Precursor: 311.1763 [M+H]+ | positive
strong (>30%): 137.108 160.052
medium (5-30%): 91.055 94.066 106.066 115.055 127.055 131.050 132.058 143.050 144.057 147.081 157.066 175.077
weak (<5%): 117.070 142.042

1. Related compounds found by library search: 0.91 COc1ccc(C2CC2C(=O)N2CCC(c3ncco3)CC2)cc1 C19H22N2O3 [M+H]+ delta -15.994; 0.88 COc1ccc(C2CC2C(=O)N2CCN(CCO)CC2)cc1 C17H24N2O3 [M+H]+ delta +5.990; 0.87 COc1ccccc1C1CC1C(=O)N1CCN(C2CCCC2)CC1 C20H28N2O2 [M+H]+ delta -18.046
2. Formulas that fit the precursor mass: C19H22N2O2 (+2.9 ppm), C9H23FN8OS (-3.0 ppm), C9H20F2N8O2 (+4.2 ppm), C16H23F5 (-9.6 ppm), C13H27ClN2O4 (+10.0 ppm); 25 CHNOPSFCl formulas within 10 ppm
3. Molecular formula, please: C19H22N2O2
4. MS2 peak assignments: 160.052 C10H8O2+; 137.108 C8H13N2+; 106.066 C7H8N+
5. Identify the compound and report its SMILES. COc1cccc(C2CC2C(=O)N(C)Cc2cccc(C)n2)c1
6. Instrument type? Bruker timsTOF Pro 2
7. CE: 40 eV
8. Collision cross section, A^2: 180.6
